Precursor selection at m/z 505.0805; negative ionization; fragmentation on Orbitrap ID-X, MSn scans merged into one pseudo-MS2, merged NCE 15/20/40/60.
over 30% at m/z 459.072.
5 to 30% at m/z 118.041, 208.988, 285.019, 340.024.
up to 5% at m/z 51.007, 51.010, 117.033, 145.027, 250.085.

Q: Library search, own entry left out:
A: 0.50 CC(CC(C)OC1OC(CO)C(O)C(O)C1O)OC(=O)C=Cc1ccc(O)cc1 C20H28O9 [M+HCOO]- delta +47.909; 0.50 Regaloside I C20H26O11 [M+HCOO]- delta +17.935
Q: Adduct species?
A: [M+HCOO]-
Q: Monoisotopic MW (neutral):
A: 460.0817
Q: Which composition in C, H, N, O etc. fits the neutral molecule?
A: C21H15F3N4O3S
Q: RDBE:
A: 15
Q: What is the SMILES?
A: O=C(NCc1ccc(S(=O)(=O)c2cccc(C(F)(F)F)c2)cc1)c1cnc2[nH]ncc2c1
